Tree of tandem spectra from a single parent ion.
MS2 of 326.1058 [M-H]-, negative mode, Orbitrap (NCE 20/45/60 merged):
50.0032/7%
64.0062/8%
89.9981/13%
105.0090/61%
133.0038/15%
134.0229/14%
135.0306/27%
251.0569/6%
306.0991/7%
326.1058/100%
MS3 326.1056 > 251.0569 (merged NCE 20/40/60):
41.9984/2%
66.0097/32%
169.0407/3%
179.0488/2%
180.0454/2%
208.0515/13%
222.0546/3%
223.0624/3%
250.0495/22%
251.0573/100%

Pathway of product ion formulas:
C16H13FN5O2- -(C3H6FN)-> C13H7N4O2-
Q: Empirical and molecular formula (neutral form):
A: C16H14FN5O2
Q: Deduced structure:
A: O=C(c1[nH]nc2nc[nH]c(=O)c12)N(Cc1ccccc1F)C1CC1
